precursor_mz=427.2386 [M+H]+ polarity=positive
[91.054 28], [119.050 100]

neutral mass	426.2307
formula	C28H30N2O2
diagnostic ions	91.054 = benzyl/tropylium
groups	amide, benzene ring, piperidine
smiles	Cc1cccc(N(Cc2ccccc2)C(=O)C2CCN(C(=O)c3ccccc3C)CC2)c1
name	N-benzyl-1-(2-methylbenzoyl)-N-(3-methylphenyl)piperidine-4-carboxamide
instrument	Bruker timsTOF Pro 2
collision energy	40 eV
ccs	210.4
